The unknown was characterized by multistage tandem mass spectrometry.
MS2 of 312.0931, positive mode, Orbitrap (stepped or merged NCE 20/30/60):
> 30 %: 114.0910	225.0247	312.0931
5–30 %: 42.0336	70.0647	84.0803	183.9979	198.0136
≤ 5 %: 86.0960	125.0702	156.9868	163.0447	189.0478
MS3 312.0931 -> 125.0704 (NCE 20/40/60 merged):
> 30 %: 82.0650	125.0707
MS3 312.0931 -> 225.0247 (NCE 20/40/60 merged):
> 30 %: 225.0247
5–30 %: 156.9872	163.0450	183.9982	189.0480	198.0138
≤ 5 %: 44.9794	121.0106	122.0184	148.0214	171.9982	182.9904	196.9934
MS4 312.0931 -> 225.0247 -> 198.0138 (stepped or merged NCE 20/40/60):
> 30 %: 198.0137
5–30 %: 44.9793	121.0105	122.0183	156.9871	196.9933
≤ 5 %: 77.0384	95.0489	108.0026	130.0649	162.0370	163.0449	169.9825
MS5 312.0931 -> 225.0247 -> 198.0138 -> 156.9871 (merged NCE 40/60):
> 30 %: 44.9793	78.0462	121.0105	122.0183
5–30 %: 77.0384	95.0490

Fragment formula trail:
C14H19ClN3OS+ -(C4H9NO)-> C10H10ClN2S+ -(CHN)-> C9H9ClNS+ -(C2H3N)-> C7H6ClS+
How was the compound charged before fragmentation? [M+H]+. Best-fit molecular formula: C14H18ClN3OS. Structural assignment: Cc1cc(Cl)cc2sc(NCCN3CCOCC3)nc12.
